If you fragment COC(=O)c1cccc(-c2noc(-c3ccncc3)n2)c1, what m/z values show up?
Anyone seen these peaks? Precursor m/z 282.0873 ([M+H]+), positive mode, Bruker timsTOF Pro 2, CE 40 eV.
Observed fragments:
{"peakList": [[78.0348, 5], [79.0425, 100], [106.0293, 6]]}
